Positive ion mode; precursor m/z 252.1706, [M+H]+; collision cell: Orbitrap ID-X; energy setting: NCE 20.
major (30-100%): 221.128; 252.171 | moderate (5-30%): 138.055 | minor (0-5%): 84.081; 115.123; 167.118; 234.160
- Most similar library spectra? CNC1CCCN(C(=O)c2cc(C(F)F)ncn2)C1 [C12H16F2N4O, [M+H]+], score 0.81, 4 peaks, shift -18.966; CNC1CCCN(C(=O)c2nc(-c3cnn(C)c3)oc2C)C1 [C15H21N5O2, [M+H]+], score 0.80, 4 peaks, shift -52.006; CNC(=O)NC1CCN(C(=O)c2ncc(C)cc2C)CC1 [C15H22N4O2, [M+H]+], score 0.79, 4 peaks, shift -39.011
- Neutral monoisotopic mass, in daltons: 251.1634
- Composition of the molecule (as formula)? C13H21N3O2
- Annotate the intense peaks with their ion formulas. 221.128 C12H17N2O2+; 138.055 C7H8NO2+; 84.081 C5H10N+
- Give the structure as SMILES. CNCC1CCCN1C(=O)CCc1cc(C)on1
